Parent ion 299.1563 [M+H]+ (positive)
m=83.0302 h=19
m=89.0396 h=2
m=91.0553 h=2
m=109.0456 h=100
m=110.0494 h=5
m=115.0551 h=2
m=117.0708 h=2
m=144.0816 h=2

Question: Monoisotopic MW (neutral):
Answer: 298.1481
Question: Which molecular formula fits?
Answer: C18H19FN2O
Question: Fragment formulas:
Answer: 109.0456 C7H6F+
Question: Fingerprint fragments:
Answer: 109.0456 = fluorobenzyl
Question: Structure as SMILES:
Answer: NC(=O)C1(c2ccccc2)CCN(Cc2ccccc2F)C1
Question: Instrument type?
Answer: Bruker timsTOF Pro 2
Question: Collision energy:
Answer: 60 eV
Question: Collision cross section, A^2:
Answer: 167.0
